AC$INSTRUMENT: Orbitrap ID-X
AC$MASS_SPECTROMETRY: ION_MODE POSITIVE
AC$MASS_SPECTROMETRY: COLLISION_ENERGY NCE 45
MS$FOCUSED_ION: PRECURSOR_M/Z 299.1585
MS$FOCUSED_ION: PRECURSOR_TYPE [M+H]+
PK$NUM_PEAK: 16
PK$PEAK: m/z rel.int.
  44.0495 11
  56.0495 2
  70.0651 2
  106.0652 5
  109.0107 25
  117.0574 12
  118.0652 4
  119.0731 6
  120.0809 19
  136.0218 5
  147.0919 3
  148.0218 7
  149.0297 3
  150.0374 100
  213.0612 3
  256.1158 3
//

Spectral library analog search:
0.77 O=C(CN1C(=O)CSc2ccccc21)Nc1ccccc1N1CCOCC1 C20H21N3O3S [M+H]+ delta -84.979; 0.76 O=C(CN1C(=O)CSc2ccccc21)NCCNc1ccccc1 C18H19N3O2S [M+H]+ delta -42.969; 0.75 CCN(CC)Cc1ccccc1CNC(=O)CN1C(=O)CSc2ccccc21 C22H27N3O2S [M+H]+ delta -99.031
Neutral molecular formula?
C18H22N2S
Assign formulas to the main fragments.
150.0374 C8H8NS+; 120.0809 C8H10N+; 109.0107 C6H5S+
What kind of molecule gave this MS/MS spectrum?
Diazinanes / Piperazines
Which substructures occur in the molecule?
secondary amine; aniline nitrogen; benzene ring; piperazine
Best-matching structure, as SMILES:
Cc1ccc(Sc2ccccc2N2CCNCC2)c(C)c1
Title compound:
Vortioxetine
